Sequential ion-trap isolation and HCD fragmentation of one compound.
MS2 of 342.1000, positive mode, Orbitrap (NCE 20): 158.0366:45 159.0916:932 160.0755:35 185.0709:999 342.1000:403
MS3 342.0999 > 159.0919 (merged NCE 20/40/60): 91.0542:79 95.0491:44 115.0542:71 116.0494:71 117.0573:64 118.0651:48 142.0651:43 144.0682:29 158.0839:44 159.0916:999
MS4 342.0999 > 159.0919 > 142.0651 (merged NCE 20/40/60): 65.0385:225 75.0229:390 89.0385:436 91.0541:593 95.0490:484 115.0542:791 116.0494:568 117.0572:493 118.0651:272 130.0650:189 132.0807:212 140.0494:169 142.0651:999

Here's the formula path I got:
C18H17ClN3O2+ -(C8H6ClNO2)-> C10H11N2+ -(H3N)-> C10H8N+
Q: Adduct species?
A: [M+H]+
Q: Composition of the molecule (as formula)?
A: C18H16ClN3O2
Q: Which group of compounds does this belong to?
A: Organoheterocyclic compounds / Quinolines and derivatives
Q: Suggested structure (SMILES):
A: COc1ccc(Cl)cc1NC(=O)Nc1cc(C)nc2ccccc12
